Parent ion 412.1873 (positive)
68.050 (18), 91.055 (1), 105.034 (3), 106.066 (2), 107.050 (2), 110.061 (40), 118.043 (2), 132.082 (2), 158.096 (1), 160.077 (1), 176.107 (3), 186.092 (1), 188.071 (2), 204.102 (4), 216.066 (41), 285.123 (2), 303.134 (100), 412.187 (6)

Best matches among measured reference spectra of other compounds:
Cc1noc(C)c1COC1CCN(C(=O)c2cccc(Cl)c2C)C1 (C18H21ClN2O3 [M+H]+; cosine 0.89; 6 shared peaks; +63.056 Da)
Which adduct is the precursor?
[M+H]+
Which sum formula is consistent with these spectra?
C22H25N3O5
Annotated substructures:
amide; imide; benzene ring; pyrrolidine
Inferred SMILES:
Cc1noc(C)c1COC1CCN(C(=O)c2ccc(CN3C(=O)CCC3=O)cc2)C1
Compound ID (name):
1-[(4-{3-[(3,5-dimethyl-1,2-oxazol-4-yl)methoxy]pyrrolidine-1-carbonyl}phenyl)methyl]pyrrolidine-2,5-dione
Instrument:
Bruker timsTOF Pro 2
Which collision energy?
stepped 20/40/60 eV
CCS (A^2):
190.2
